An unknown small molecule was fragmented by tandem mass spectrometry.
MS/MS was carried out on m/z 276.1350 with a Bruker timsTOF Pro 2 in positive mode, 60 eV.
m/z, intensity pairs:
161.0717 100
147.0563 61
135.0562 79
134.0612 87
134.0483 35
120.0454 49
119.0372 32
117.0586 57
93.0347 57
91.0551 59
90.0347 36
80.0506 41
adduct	[M+H]+
formula	C14H17N3O3
groups	ester; methoxy; tertiary amine; aniline nitrogen; benzene ring; piperazine
smiles	c1ccc2oc(N3CCN(CC(=O)OC)CC3)nc2c1
